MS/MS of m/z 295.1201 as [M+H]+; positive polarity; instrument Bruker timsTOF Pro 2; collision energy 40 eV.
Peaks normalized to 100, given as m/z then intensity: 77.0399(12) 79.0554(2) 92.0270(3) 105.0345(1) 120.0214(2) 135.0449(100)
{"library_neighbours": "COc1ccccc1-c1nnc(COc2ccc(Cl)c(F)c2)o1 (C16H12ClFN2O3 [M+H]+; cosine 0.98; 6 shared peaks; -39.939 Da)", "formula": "C16H14N4O2", "fragments": "135.0449 C8H7O2+; 77.0399 C6H5+", "diagnostic_ions": "135.0449 = methylenedioxybenzyl or methoxybenzoyl; 77.0399 = phenyl", "smiles": "COc1ccccc1C(=O)Nc1ccccc1-c1nnc[nH]1", "name": "2-methoxy-N-[2-(4H-1,2,4-triazol-3-yl)phenyl]benzamide"}
